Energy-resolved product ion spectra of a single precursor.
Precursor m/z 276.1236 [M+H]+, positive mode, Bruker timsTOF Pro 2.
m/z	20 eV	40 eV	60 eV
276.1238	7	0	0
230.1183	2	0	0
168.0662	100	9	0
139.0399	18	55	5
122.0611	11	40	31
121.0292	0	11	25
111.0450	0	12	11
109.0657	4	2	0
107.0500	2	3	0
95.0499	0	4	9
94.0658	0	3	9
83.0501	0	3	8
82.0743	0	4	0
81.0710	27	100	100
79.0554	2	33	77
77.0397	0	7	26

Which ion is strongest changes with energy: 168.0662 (C8H10NO3+) at the low end, 81.0710 (C6H9+) at the high end.
{"fragments": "168.0662 C8H10NO3+; 139.0399 C7H7O3+; 122.0611 C7H8NO+; 121.0292 C7H5O2+; 111.0450 C6H7O2+; 81.0710 C6H9+; 79.0554 C6H7+; 77.0397 C6H5+", "formula": "C15H17NO4", "smiles": "O=C(O)C1c2ccoc2CCN1C(=O)C1CC2CC2C1"}
